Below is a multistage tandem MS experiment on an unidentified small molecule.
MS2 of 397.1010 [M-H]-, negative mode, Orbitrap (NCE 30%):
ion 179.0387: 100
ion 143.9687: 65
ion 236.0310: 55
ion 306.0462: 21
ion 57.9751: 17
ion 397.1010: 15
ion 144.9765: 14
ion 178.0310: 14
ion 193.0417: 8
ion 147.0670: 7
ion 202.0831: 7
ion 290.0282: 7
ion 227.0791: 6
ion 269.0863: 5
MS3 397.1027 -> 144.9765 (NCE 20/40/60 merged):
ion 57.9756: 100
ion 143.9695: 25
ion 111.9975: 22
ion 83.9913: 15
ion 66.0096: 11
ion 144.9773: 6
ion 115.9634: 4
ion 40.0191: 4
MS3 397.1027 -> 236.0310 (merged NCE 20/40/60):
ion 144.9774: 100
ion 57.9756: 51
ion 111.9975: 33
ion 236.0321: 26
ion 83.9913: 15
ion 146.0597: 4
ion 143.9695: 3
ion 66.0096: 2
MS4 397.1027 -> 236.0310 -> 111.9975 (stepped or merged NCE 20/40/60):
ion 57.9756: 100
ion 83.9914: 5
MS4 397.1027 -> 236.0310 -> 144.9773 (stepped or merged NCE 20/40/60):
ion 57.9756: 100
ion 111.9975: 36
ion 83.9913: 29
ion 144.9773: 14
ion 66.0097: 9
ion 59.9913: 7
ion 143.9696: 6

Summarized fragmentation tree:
C17H17N8S2- -(C14H14N5)-> C3H3N3S2-
C17H17N8S2- -(C7H7N5)-> C10H10N3S2- -(C7H8S)-> C3H2N3S-
C17H17N8S2- -(C7H7N5)-> C10H10N3S2- -(C7H7)-> C3H3N3S2-
Neutral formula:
C17H18N8S2
Q: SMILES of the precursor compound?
Cc1cc(C)n2nc(SCc3nnc(SCc4ccccc4)n3N)nc2n1
